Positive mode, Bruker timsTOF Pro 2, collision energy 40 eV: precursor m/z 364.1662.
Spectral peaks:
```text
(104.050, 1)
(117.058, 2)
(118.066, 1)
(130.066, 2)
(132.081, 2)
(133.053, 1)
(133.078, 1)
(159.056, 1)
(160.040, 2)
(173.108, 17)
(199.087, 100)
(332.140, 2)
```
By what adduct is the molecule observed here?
[M+H]+
Molecular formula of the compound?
C21H21N3O3
Which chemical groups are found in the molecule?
ester, amide, methoxy, benzene ring, pyrazole
Annotation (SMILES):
c1(C)c(C(=O)Nc2cccc(C(=O)OC)c2C)c(C)nn1-c1ccccc1
